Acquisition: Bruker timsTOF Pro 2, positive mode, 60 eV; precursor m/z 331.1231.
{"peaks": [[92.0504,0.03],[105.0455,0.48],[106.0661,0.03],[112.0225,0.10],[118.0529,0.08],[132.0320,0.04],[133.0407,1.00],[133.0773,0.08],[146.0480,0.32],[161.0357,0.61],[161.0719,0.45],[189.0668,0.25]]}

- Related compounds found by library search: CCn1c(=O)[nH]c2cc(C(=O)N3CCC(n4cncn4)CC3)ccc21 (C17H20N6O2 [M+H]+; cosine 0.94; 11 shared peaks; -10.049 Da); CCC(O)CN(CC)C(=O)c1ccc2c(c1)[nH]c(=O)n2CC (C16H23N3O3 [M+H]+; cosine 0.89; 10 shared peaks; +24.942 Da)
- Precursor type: [M+H]+
- Assigned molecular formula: C16H18N4O2S
- Exercise: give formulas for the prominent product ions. 189.0668 C10H9N2O2+, 161.0719 C9H9N2O+, 161.0357 C8H5N2O2+, 146.0480 C8H6N2O+, 133.0773 C8H9N2+, 133.0407 C7H5N2O+, 112.0225 C5H6NS+, 105.0455 C6H5N2+
- Exam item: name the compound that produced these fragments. 1-ethyl-N-methyl-2-oxo-N-[2-(1,3-thiazol-2-yl)ethyl]-2,3-dihydro-1H-1,3-benzodiazole-5-carboxamide
- Candidate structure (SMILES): CCn1c(=O)[nH]c2cc(C(=O)N(C)CCc3nccs3)ccc21
